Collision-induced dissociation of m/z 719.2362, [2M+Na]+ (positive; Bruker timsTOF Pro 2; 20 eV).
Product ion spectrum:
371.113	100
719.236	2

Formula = C14H19F3N4OS
